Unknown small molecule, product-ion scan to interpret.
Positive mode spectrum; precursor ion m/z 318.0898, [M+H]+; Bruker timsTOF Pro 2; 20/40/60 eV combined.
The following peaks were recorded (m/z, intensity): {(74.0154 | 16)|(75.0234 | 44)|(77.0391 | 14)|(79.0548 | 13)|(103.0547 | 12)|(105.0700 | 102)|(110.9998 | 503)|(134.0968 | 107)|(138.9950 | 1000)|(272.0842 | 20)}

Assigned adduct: [M+H]+. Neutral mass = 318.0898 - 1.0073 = 317.0825 Da.
Of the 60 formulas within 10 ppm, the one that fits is C17H16ClNO3 (+2.1 ppm, RDBE 10).
Annotated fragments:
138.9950 C7H4ClO+, loss of C10H13NO2
134.0968 C9H12N+, loss of C8H5ClO3
110.9998 C6H4Cl+, loss of C11H13NO3
105.0700 C8H9+, loss of C9H8ClNO3
75.0234 C6H3+, loss of C11H14ClNO3
Proposed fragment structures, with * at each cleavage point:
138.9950 *C(=O)c1ccc(Cl)cc1
134.0968 *CN(*)CCc1ccccc1
110.9998 *c1ccc(Cl)cc1
105.0700 *CCc1ccccc1
These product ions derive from c1cc(Cl)ccc1C(=O)N(CCc1ccccc1)CC(=O)O, molecular formula C17H16ClNO3.
